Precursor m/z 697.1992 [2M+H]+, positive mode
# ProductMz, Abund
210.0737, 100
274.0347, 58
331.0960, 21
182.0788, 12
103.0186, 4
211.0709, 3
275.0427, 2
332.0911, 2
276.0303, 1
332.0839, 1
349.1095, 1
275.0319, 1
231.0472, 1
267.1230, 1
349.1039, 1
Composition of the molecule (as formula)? C14H18F2N2O4S. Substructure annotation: amide; alcohol; sulfonamide; benzene ring; pyrrolidine. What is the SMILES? CC(O)CNS(=O)(=O)c1ccc(C(=O)N2CC(F)C(F)C2)cc1. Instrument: Bruker timsTOF Pro 2. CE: 60 eV. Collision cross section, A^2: 257.7.
